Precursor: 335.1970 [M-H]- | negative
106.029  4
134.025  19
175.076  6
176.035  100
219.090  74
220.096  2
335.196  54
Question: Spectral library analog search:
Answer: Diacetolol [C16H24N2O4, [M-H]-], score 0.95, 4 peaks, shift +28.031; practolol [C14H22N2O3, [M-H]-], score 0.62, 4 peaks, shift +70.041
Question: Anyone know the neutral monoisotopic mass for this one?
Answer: 336.2049
Question: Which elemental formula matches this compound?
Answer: C18H28N2O4
Question: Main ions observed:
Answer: 219.090 C12H13NO3-; 176.035 C9H6NO3-; 175.076 C11H11O2-
Question: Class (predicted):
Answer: Carbonyl compounds
Question: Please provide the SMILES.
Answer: CCCC(=O)Nc1ccc(OCC(O)CNC(C)C)c(C(C)=O)c1
Question: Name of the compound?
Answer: acebutolol
Question: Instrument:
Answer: Orbitrap ID-X
Question: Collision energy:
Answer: stepped or merged NCE 20/30/60
